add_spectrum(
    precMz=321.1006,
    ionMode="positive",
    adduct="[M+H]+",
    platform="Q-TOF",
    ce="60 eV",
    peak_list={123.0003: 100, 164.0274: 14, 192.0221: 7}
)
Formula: C16H17ClN2O3
Smiles: C1CCN(C(=O)c2c(Cl)c3ccccc3n2C)CC1C(=O)O
Name: 1-(3-chloro-1-methyl-1H-indole-2-carbonyl)piperidine-3-carboxylic acid
